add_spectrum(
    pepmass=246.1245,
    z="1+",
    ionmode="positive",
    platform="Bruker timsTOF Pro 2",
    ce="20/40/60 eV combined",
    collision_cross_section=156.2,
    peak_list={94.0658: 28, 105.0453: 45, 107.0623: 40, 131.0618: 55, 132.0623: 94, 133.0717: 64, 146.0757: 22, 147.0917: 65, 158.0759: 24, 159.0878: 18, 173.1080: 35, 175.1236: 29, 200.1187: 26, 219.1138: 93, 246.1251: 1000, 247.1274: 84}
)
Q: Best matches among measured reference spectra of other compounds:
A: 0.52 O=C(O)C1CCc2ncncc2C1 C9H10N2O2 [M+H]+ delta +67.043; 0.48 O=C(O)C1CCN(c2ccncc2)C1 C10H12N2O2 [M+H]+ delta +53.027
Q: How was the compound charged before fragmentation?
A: [M+H]+
Q: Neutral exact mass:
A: 245.1164
Q: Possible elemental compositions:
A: C8H18F3N3S (-0.5 ppm), C13H15N3O2 (+3.3 ppm), C11H20NO3P (-3.5 ppm), C8H15F4N3O (+8.6 ppm); 10 CHNOPSFCl formulas within 10 ppm
Q: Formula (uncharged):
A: C13H15N3O2
Q: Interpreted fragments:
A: 219.1138 C12H15N2O2+, 147.0917 C9H11N2+, 131.0618 C8H7N2+
Q: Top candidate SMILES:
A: CC1CC(C(=O)O)CN(c2cnccc2C#N)C1
Q: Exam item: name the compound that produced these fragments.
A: 1-(4-cyanopyridin-3-yl)-5-methylpiperidine-3-carboxylic acid
